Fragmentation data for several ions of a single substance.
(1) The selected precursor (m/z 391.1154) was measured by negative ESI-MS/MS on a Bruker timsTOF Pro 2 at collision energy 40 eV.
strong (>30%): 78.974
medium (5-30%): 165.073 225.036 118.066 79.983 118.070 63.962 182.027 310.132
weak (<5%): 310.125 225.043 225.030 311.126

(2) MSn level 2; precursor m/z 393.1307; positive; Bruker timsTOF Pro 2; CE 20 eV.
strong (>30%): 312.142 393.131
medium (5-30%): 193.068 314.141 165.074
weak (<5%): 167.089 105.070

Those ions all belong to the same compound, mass 392.1227 from 391.1154 as [M-H]-; 392.1234 from 393.1307 as [M+H]+.
Which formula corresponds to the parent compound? C19H24N2O3S2
For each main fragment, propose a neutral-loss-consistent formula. from the [M+H]+ precursor, 312.142 C19H22NOS+, 193.068 C11H13OS+, 167.089 C10H15S+, 165.074 C10H13S+, 105.070 C8H9+
Please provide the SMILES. NS(=O)(=O)Cc1ccc(CNC(=O)c2cc3c(s2)CCCCCC3)cc1
